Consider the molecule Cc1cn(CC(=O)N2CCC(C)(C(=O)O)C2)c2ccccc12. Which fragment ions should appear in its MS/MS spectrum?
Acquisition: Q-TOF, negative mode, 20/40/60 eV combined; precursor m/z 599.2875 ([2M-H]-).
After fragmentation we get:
128.072:149[C6H10NO2-] 255.151:149[C16H19N2O-] 299.141:999[C17H19N2O3-]
CCS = 242.1
